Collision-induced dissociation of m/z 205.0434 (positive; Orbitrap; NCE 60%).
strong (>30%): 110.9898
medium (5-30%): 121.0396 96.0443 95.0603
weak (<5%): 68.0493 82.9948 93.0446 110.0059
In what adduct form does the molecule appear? [M+H]+. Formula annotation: C10H8N2OS. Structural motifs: amide; pyridine; thiophene. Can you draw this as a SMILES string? O=C(Nc1cccnc1)c1cccs1.
